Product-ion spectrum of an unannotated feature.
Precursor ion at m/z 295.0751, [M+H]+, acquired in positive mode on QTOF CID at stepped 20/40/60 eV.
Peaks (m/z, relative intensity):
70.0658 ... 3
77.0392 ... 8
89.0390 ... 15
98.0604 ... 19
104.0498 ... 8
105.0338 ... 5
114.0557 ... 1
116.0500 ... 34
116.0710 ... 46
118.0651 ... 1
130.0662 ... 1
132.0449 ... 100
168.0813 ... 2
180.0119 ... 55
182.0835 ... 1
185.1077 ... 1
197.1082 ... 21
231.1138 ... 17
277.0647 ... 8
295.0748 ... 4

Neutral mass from [M+H]+: 295.0751 - 1.0073 = 294.0678 Da.
Formula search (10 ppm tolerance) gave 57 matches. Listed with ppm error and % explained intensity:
C12H12FN4O2P -1.2 ppm, 73%
C13H14N2O4S +1.3 ppm, 99%
C8H9F3N6O3 -3.4 ppm, 71%
C9H13F2N4O3P -5.1 ppm, 70%
Best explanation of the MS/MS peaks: C13H14N2O4S (+1.3 ppm, RDBE 8).
Annotated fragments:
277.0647 C13H13N2O3S+, loss of water (H2O)
180.0119 C8H6NO2S+, loss of C5H9NO2
116.0710 C5H10NO2+, loss of C8H5NO2S
116.0500 C8H6N+, loss of C5H9NO4S
98.0604 C5H8NO+, loss of C8H7NO3S
77.0392 C6H5+, loss of C7H10N2O4S; phenyl
Likely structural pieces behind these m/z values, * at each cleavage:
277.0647 *C(=O)C1CCN(S(=O)(=O)c2c[nH]c3ccccc23)C1
180.0119 *S(=O)(=O)c1c[nH]c2ccccc12
116.0710 *N1CCC(C(=O)O)C1
116.0500 *c1c[nH]c2ccccc12
Which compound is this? 1-(1H-indole-3-sulfonyl)pyrrolidine-3-carboxylic acid, C13H14N2O4S, SMILES O=S(=O)(c1c[nH]c2ccccc12)N1CCC(C(=O)O)C1.
